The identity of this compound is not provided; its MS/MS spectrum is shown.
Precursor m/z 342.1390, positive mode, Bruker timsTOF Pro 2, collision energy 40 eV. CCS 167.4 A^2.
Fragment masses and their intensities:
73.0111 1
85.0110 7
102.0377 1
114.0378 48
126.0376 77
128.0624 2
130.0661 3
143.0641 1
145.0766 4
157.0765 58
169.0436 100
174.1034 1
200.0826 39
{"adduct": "[M+H]+", "precursor_ion": "C17H20N5OS+", "formula": "C17H19N5OS", "smiles": "Cc1nc(C)c(CNC(=O)NCc2ccc(-n3cccn3)cc2)s1"}
